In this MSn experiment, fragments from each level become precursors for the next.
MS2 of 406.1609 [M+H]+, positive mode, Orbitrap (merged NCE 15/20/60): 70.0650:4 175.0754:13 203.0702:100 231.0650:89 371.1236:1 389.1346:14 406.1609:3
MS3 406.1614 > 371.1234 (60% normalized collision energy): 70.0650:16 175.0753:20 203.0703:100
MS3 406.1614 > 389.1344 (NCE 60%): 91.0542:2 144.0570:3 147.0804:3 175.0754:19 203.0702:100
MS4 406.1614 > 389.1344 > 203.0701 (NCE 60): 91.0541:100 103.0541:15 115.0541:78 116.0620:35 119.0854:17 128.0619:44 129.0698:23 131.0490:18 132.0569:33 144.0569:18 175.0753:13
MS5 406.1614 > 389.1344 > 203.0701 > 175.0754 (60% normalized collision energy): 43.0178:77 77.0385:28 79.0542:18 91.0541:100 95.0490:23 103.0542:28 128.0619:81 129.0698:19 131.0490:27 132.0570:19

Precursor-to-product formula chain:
C19H24N3O7+ -(H5NO)-> C19H19N2O6+
C19H24N3O7+ -(H3N)-> C19H21N2O7+ -(C7H10N2O4)-> C12H11O3+ -(CO)-> C11H11O2+
Suggest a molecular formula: C19H23N3O7
Based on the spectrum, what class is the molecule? Organic acids and derivatives > Carboxylic acids and derivatives > Amino acids, peptides, and analogues
Suggested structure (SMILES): Cc1cc(O)c2c(C)c(CC(=O)NC(CCCNC(N)=O)C(=O)O)c(=O)oc2c1
Identified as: EiM07-28518
